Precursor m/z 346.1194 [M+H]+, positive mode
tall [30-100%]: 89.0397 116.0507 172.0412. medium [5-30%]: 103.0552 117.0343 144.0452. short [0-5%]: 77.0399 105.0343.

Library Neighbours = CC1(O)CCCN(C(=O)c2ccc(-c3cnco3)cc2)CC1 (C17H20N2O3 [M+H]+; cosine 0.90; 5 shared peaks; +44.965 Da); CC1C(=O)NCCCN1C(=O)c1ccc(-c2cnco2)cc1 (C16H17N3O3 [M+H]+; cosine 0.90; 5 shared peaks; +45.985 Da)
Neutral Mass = 345.1113
Candidate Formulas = C20H15N3O3 (+2.3 ppm), C14H17F2N3O5 (-4.4 ppm), C15H15F4N3O2 (+6.0 ppm), C16H21ClFNO4 (-6.3 ppm); 77 CHNOPSFCl formulas within 10 ppm
Formula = C20H15N3O3
Fragments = 172.0412 C10H6NO2+; 144.0452 C9H6NO+; 117.0343 C8H5O+; 116.0507 C8H6N+; 89.0397 C7H5+
Smiles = c1(-c2ccccc2)cnc(CNC(=O)c2ccc(-c3cnco3)cc2)o1
Name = 4-(1,3-oxazol-5-yl)-N-[(5-phenyl-1,3-oxazol-2-yl)methyl]benzamide
Instrument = Bruker timsTOF Pro 2
Collision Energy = 60 eV
Ccs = 190.5
